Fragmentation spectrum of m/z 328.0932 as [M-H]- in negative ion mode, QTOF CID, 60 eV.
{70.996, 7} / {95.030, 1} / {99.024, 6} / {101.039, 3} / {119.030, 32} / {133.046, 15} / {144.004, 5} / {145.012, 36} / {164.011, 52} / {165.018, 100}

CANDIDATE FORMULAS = C17H16FN3OS (+2.0 ppm), C11H18F3N3O3S (-4.9 ppm), C9H20N3O8P (+5.1 ppm), C12H19N5O2S2 (+7.5 ppm), C11H16ClF4N5 (-7.8 ppm); 59 CHNOPSFCl formulas within 10 ppm
FORMULA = C17H16FN3OS
SMILES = n12ccnc1CCC(NC(=O)c1sc3cccc(F)c3c1C)C2
